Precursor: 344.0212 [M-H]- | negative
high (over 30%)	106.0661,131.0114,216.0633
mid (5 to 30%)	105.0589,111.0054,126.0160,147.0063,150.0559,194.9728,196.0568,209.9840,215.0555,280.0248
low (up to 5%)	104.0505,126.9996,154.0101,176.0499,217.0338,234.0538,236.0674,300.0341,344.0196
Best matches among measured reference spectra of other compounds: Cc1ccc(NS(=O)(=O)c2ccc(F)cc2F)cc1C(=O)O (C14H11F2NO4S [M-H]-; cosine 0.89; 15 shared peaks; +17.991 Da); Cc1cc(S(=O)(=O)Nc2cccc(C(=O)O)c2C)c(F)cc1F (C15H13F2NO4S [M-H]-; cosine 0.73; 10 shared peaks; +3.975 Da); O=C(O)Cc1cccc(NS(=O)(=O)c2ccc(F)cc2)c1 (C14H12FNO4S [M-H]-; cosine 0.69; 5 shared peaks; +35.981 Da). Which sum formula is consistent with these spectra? C14H10F3NO4S. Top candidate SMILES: Cc1ccc(NS(=O)(=O)c2cc(F)c(F)cc2F)cc1C(=O)O. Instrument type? Bruker timsTOF Pro 2. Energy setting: 40 eV. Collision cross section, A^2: 168.2.
